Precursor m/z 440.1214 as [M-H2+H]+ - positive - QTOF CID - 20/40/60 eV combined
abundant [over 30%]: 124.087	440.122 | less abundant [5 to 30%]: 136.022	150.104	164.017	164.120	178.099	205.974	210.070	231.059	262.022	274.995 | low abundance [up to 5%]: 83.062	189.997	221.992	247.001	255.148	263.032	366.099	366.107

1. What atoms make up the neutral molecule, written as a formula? C21H23N5O2S2
2. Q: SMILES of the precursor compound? C=CCn1c(SC2CCN(c3cc(C)nn3C)C2=O)nc2sc3c(c2c1=O)CCC3
